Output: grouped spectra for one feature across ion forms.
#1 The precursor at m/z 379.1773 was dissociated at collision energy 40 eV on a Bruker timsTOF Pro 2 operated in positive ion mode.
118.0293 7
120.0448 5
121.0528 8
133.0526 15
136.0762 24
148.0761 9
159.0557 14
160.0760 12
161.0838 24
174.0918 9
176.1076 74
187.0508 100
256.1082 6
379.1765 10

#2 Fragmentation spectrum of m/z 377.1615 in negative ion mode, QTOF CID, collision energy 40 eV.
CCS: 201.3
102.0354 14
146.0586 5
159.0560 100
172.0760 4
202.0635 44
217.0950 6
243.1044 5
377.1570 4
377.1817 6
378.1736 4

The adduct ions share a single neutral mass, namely 378.1700 from 379.1773 as [M+H]+; 378.1688 from 377.1615 as [M-H]-.
Formula: C21H22N4O3
Fragments: from the [M-H]- precursor, 202.0635 C10H8N3O2-; 172.0760 C11H10NO-; 159.0560 C9H7N2O-; 102.0354 C7H4N-
Smiles: COc1ccccc1N1CCC(NC(=O)c2cccc(-c3nnc(C)o3)c2)C1
